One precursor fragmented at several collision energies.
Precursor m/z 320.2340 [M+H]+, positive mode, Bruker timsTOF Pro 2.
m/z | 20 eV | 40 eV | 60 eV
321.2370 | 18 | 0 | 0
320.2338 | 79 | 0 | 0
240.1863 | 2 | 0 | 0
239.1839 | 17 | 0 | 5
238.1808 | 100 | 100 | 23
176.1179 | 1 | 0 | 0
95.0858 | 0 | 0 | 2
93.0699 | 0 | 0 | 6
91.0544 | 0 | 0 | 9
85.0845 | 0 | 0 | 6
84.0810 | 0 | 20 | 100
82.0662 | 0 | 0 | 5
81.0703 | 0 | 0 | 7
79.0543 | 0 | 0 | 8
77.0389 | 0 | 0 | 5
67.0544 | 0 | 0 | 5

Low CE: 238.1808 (C14H24NO2+) most intense. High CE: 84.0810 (C5H10N+) most intense.
fragments	238.1808 C14H24NO2+, 84.0810 C5H10N+
formula	C18H29N3O2
smiles	Cc1nccn1CC1CCCN1C(=O)CCCC1CCOCC1
